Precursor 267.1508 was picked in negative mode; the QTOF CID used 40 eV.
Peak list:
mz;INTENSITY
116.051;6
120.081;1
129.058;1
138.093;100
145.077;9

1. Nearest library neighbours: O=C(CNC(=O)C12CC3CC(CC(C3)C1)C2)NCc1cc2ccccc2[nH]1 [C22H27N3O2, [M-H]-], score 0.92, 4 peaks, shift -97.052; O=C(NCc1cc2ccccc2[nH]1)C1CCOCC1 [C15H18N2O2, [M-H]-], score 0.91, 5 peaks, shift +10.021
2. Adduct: [M-H]-
3. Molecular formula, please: C17H20N2O
4. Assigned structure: O=C(NCc1cc2ccccc2[nH]1)C1CC2CCC1C2
